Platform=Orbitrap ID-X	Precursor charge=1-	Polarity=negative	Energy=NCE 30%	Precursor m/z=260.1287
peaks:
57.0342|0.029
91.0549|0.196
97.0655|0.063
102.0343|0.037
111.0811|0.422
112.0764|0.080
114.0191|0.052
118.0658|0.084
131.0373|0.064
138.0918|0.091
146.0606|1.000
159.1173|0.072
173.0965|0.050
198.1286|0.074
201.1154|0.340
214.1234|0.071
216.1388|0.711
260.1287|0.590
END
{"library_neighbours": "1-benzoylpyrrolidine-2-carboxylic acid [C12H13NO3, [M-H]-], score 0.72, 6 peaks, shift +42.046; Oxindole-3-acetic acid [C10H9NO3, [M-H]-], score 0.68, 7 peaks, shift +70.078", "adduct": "[M-H]-", "candidate_formulas": "C13H21F2NS (-1.2 ppm), C9H20N5O2P (+2.0 ppm), C15H19NO3 (-2.0 ppm), C10H19F4NO2 (+3.0 ppm), C8H16FN7O2 (+3.9 ppm); 7 CHNOPSFCl formulas within 5 ppm", "formula": "C15H19NO3", "rdbe": "7", "smiles": "CN(CC(=O)O)C(=O)C1(c2ccccc2)CCCC1"}
